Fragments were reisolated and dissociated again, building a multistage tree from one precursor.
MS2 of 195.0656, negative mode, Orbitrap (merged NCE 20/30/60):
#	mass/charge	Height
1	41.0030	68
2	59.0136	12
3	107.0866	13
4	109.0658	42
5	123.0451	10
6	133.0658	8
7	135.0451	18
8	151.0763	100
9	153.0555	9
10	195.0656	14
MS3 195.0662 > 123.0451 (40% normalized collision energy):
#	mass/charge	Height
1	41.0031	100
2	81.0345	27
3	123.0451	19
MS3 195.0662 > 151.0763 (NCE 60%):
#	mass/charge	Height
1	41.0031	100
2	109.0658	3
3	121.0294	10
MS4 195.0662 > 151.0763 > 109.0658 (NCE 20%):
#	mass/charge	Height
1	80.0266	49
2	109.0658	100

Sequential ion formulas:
C10H11O4- -(C3H4O2)-> C7H7O2-
C10H11O4- -(CO2)-> C9H11O2- -(C2H2O)-> C7H9O-
Name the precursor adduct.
[M-H]-
Predicted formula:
C10H12O4
What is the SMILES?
Cc1oc(=O)ccc1CCCC(=O)O
